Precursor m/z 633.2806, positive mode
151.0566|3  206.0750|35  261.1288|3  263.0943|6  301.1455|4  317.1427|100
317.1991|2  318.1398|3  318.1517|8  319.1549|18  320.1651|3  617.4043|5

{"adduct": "[2M+H]+", "formula": "C16H20N4OS", "fragments": "317.1427 C16H21N4OS+, 206.0750 C10H12N3S+", "smiles": "Cc1ccc(Cc2nnc(NC(=O)CNCC3CC3)s2)cc1", "instrument": "Bruker timsTOF Pro 2", "collision_energy": "40 eV", "ccs": "258.5"}
